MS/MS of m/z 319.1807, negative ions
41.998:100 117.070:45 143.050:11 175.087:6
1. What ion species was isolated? [M-H]-
2. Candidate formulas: C11H22F2N8O (-1.5 ppm), C13H25F5N2O (-2.3 ppm), C21H24N2O (-2.8 ppm); 9 CHNOPSFCl formulas within 5 ppm
3. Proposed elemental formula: C21H24N2O
4. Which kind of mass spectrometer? Orbitrap ID-X
5. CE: 60% (normalized)
